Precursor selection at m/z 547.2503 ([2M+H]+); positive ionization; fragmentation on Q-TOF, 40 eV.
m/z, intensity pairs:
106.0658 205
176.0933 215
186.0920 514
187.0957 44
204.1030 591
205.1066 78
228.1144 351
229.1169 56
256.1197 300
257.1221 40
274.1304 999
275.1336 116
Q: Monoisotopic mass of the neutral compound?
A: 273.1226
Q: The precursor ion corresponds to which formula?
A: C26H31N10O4+
Q: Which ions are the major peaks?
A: 274.1304 C13H16N5O2+; 256.1197 C13H14N5O+; 204.1030 C12H14NO2+; 186.0920 C12H12NO+; 176.0933 C8H10N5+; 106.0658 C7H8N+
Q: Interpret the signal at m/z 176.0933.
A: C8H10N5+
Q: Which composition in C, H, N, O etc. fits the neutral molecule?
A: C13H15N5O2
Q: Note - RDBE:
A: 9
Q: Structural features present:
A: amide; alcohol; benzene ring
Q: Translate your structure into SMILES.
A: O=C(Nc1ccc(Cc2nnn[nH]2)cc1)C1(O)CCC1
